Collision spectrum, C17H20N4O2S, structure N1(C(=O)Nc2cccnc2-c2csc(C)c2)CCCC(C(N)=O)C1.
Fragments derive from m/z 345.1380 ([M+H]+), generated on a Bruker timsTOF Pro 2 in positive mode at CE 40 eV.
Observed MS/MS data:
M/Z = 217.0436 199.0331 191.0644 84.0808 112.0760 127.0869 184.0633
Int. = 100 18 6 4 4 3 2
Collision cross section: 179.1
